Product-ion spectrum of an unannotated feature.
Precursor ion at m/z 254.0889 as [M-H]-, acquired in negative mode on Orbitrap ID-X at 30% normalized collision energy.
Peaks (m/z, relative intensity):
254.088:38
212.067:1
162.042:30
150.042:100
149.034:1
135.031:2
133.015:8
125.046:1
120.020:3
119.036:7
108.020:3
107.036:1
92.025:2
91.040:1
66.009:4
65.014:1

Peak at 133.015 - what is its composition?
C5HN4O-
Which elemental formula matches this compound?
C9H13N5O4
NP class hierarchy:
Alkaloids > Pseudoalkaloids > pteridine alkaloids
Resolved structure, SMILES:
Nc1nc(=O)c2ncn(COC(CO)CO)c2[nH]1
What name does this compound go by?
Ganciclovir
